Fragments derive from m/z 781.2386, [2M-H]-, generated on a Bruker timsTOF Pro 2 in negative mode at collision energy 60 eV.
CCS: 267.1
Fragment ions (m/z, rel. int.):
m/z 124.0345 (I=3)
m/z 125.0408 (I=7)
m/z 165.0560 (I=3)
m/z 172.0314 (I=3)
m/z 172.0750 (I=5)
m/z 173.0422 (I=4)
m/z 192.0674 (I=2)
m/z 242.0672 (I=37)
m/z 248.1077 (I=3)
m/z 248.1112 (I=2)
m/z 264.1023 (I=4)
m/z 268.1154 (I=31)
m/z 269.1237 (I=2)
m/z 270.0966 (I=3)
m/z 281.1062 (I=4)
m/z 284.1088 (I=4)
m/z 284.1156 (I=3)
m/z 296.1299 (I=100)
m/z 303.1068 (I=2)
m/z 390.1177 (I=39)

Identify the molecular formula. C20H19F2NO5
Precursor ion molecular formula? C40H37F4N2O10-
Annotated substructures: carboxylic acid; amide; methoxy; benzene ring; pyrrolidine
Structure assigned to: (5S)-1-[3-(difluoromethoxy)-4-methoxybenzoyl]-5-phenylpyrrolidine-2-carboxylic acid
Annotation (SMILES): COc1ccc(C(=O)N2C(C(=O)O)CCC2c2ccccc2)cc1OC(F)F
